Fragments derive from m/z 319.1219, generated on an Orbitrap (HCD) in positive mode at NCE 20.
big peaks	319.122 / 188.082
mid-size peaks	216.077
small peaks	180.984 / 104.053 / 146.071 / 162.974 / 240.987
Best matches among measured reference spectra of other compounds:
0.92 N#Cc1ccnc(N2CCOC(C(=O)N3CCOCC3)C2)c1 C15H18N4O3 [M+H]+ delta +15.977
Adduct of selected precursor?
[M+H]+
Composition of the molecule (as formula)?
C15H18N4O2S
Structural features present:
amide; nitrile; thioether; pyridine; morpholine
Write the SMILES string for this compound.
N#Cc1cccnc1N1CCOC(C(=O)N2CCSCC2)C1
